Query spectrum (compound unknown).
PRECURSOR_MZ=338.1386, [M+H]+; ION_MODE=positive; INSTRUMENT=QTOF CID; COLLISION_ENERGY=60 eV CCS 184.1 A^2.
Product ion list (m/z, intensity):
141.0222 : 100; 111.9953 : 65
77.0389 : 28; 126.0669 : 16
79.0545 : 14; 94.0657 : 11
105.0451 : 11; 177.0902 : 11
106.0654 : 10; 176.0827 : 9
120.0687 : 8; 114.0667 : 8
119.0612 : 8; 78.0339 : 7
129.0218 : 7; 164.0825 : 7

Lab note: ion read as [M+H]+, so M = 338.1386 - 1.0073 = 337.1313 Da.
Filtering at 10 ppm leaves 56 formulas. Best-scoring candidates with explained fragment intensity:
C15H20ClN5O2 +2.3 ppm, 100%
C14H20N5O3P +2.8 ppm, 100%
C13H16FN7O3 +4.3 ppm, 100%
Fragment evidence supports C15H20ClN5O2 and C14H20N5O3P equally; accepted formula C15H20ClN5O2 at +2.3 ppm with RDBE 8.
Subformula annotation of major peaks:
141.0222 C6H6ClN2+, loss of C9H15N3O2
126.0669 C5H8N3O+, loss of C10H13ClN2O
111.9953 C5H3ClN+, loss of C10H18N4O2
79.0545 C6H7+, loss of C9H14ClN5O2
77.0389 C6H5+, loss of C9H16ClN5O2
Substructures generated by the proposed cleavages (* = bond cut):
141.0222 *CNc1ncccc1Cl
126.0669 *C(*)c1nn(C)c(=O)n1C
111.9953 *c1ncccc1Cl
Hence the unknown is Cn1nc(C2CC(O)C(CNc3ncccc3Cl)C2)n(C)c1=O, corresponding to C15H20ClN5O2.
Remember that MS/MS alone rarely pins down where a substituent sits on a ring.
